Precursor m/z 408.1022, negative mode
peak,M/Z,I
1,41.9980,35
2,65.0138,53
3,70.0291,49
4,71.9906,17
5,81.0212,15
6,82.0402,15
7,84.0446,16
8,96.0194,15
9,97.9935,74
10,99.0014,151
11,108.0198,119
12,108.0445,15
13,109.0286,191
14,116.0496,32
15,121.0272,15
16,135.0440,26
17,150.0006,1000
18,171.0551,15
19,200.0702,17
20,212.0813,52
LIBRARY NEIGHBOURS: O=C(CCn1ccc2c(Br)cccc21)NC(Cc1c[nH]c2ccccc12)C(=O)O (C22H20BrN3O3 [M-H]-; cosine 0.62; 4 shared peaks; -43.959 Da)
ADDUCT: [M-H]-
FORMULA: C21H19N3O4S
PRECURSOR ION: C21H18N3O4S-
INSTRUMENT: Orbitrap ID-X
COLLISION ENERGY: NCE 60
